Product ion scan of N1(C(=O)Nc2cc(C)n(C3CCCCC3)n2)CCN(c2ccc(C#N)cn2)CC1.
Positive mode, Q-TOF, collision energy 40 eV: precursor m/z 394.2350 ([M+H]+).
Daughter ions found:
<masses>124.051 206.129 146.072 189.114 83.087 215.094 172.088 173.085</masses>
<heights>100 31 19 11 4 4 4 3</heights>
<ann>"C5H6N3O+" "C11H16N3O+" "C8H8N3+" "C10H13N4+" "C6H11+" "C11H11N4O+" "C10H10N3+" ""</ann>
CCS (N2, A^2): 192.5
